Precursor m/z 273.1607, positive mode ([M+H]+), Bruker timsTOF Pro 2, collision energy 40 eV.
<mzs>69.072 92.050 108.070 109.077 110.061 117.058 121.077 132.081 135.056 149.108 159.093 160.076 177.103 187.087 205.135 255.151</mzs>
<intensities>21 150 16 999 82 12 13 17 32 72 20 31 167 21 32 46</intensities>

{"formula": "C16H20N2O2", "name": "N-(3-cyclopropaneamidophenyl)cyclopentanecarboxamide", "smiles": "C1(C(=O)Nc2cccc(NC(=O)C3CCCC3)c2)CC1"}
